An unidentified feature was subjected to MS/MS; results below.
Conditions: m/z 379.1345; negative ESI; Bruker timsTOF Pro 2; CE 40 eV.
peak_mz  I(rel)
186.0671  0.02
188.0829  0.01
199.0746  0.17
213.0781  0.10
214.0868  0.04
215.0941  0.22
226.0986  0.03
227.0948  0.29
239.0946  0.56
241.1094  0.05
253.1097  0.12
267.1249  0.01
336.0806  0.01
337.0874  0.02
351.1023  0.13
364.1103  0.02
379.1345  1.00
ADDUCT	[M-H]-
FORMULA	C21H21ClN4O
SMILES	CCc1cc(=O)[nH]c(-c2ccc(N3CCCC3c3ccc(Cl)cc3)nc2)n1
NAME	2-{6-[2-(4-chlorophenyl)pyrrolidin-1-yl]pyridin-3-yl}-6-ethyl-3,4-dihydropyrimidin-4-one
